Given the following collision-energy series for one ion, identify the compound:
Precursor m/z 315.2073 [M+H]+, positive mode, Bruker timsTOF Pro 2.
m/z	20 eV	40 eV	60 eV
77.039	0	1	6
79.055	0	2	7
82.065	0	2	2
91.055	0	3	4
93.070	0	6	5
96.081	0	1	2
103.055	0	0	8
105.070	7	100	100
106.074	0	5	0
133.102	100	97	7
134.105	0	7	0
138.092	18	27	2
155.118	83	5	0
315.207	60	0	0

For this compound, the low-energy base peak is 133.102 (C10H13+) and the high-energy base peak is 105.070 (C8H9+).
Fragments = 155.118 C8H15N2O+, 138.092 C8H12NO+, 133.102 C10H13+, 105.070 C8H9+
Formula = C19H26N2O2
Smiles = Cc1ccccc1C(C)(C)C(=O)NC1CCC(=O)NC12CCC2
